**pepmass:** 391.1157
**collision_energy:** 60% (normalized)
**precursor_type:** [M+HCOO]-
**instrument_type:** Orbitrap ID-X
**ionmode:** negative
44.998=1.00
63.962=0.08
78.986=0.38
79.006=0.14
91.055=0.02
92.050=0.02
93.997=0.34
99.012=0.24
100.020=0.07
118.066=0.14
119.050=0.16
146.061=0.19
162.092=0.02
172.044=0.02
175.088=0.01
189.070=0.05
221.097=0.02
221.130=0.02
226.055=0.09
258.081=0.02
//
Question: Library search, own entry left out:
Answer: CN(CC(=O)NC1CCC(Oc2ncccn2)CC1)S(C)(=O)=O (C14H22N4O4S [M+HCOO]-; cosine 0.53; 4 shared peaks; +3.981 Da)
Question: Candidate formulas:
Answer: C12H21F3N2O4S (+0.2 ppm), C15H18ClF3N4 (+0.8 ppm), C18H14N6O2 (-0.9 ppm); 45 CHNOPSFCl formulas within 5 ppm
Question: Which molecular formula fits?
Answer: C12H21F3N2O4S
Question: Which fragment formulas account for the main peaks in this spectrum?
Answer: 226.055 C10H12NO3S-, 93.997 CH4NO2S-, 79.006 C4HNO-, 78.986 CH3O2S-, 63.962 O2S-
Question: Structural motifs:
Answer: amide, methoxy, sulfonamide, piperidine, trifluoromethyl
Question: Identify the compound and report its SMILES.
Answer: COC1(CNC(=O)CCC(F)(F)F)CCN(S(C)(=O)=O)CC1
